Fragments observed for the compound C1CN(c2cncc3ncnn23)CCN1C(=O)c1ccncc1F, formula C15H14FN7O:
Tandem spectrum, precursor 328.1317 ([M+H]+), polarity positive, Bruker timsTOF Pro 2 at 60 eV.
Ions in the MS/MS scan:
+++ (above 30% of base peak):
96.025 [C5H3FN+] 124.020 [C6H3FNO+]
++ (5-30%):
76.018 [C5H2N+] 193.078 [C10H10FN2O+]
+ (below 5%):
82.040 93.045 [C5H5N2+] 109.051 121.051 [C5H5N4+]
